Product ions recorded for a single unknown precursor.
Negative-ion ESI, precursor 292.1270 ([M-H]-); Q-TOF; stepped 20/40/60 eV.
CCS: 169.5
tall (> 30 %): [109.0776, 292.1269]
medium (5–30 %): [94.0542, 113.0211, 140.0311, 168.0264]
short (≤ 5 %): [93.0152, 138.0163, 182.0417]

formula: C15H17F2N3O
groups: amide; benzene ring; imidazole; aryl fluoride
smiles: CC(C)c1nccn1CC(=O)NCc1cc(F)cc(F)c1
